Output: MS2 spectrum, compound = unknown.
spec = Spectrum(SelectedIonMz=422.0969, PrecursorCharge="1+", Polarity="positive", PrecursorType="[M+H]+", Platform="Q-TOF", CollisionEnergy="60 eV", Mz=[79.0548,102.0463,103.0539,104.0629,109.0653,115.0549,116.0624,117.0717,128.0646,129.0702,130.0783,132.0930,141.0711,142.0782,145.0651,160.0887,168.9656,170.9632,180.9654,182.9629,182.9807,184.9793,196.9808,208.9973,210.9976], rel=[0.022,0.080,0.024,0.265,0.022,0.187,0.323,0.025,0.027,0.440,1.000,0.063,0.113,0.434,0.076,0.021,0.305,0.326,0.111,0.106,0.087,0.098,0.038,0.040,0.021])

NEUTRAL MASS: 421.0889
PRECURSOR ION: C20H25BrNO4+
FRAGMENTS: 168.9656 C7H6Br+, 142.0782 C11H10+, 130.0783 C10H10+, 129.0702 C10H9+, 104.0629 C8H8+
FORMULA: C20H24BrNO4
RDBE: 9
GROUPS: carboxylic acid, amide, benzene ring, piperidine, aryl bromide
SMILES: O=C(O)C1CC12CCN(C(=O)C1(c3cccc(Br)c3)CCOCC1)CC2
